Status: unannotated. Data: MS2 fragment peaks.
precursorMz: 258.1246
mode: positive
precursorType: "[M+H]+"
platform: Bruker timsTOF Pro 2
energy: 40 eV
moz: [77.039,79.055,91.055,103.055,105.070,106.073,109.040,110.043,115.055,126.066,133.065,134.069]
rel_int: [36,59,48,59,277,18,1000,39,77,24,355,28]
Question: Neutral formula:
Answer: C14H15N3O2
Question: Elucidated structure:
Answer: Cn1ccc(C(=O)NC2c3ccccc3CC2O)n1
